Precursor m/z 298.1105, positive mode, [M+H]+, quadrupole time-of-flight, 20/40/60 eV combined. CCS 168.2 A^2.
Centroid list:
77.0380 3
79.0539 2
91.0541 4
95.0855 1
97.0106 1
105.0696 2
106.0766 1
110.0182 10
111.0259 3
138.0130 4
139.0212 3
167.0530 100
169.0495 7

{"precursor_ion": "C14H20NO4S+", "fragments": "167.0530 C9H11OS+; 138.0130 C7H6OS+; 110.0182 C6H6S+", "formula": "C14H19NO4S", "groups": "carboxylic acid, amide, morpholine, thiophene", "smiles": "CCCc1cc(C(=O)N2CCOCC2C(=O)O)sc1C"}
